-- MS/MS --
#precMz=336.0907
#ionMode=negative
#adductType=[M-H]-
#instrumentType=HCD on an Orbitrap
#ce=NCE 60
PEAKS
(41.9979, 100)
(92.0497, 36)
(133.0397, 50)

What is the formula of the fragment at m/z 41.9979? CNO-. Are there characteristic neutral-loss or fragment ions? 41.9979 = cyanate. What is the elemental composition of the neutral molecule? C19H16ClN3O. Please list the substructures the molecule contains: amide, aniline nitrogen, benzene ring, pyridine, aryl chloride. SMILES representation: c1cc(CNc2cccc(NC(=O)c3ccccc3Cl)c2)ccn1.
